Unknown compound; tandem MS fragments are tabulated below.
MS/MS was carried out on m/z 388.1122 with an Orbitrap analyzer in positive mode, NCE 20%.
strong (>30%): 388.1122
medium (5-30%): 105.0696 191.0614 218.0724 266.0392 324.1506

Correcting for [M+H]+, the parent compound comes out at 388.1122 - 1.0073 = 387.1049 Da.
Formula: C19H18FN3O3S, -0.9 ppm, RDBE 12 (one of 70 candidates at 5 ppm).
Diagnostic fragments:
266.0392 C11H9FN3O2S+, loss of C8H10O
218.0724 C11H9FN3O+, loss of C8H10O2S
191.0614 C10H8FN2O+, loss of C9H11NO2S
105.0696 C8H9+, loss of C11H10FN3O3S
Match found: C19H18FN3O3S / Cc1cccc(CS(=O)(=O)N2CCc3nc4ccc(F)cn4c(=O)c3C2)c1
